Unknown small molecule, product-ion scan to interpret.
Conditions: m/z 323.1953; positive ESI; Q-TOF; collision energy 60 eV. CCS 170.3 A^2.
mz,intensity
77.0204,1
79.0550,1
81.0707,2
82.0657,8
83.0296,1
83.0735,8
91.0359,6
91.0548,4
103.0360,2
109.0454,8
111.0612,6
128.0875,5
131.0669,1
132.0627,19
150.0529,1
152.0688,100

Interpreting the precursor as [M+H]+ gives M = 323.1953 - 1.0073, i.e. 322.1880 Da.
Got 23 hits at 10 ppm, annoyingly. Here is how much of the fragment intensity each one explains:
C15H28F2N2OS -3.2 ppm, 93%
C15H25F3N2O2 +3.8 ppm, 93%
C13H30N4OS2 +6.0 ppm, 88%
Tied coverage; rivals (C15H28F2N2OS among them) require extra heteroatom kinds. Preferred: C15H25F3N2O2, +3.8 ppm, RDBE 3.
Top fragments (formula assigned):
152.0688 C6H9F3N+, loss of C9H17NO2
132.0627 C6H8F2N+, loss of C9H18FNO2
128.0875 C7H11FN+, loss of C8H15F2NO2
91.0359 C4H5F2+, loss of C11H21FN2O2
83.0735 C5H9N+, loss of C10H17F3NO2
82.0657 C5H8N+, loss of C10H18F3NO2
Substructure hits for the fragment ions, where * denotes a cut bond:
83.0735 *CC1(CN*)CC1
82.0657 *CC1(CN*)CC1
The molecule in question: N-{[1-(2-methoxyethyl)cyclopropyl]methyl}-2,2-dimethyl-3-(trifluoromethyl)pyrrolidine-1-carboxamide (C15H25F3N2O2), SMILES COCCC1(CNC(=O)N2CCC(C(F)(F)F)C2(C)C)CC1.
